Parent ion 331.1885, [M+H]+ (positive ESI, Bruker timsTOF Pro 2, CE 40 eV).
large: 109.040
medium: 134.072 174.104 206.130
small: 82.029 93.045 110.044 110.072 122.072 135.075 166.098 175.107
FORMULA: C16H22N6O2
SMILES: COC1CC(CNC(=O)c2cnn(C)c2)N(c2cc(C)ncn2)C1
